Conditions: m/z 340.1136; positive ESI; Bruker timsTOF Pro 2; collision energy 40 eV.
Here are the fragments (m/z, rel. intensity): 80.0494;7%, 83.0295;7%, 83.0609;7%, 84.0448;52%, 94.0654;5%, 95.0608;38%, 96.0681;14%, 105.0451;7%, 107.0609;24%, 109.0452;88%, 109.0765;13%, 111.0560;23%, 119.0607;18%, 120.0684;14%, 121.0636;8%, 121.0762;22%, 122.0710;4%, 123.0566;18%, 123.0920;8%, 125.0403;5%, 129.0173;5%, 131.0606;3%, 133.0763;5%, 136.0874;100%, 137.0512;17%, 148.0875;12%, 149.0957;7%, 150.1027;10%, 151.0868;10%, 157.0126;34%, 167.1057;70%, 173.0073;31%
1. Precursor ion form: [M+H]+
2. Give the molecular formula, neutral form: C15H18FN3O3S
3. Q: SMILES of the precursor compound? Cc1ccc(F)c(S(=O)(=O)NC2CCOC2c2cnn(C)c2)c1
